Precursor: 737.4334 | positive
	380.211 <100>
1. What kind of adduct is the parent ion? [2M+Na]+
2. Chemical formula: C21H28FN3O
3. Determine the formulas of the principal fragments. 380.211 C21H28FN3NaO+
4. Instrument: Bruker timsTOF Pro 2
5. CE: 40 eV
6. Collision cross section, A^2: 274.2
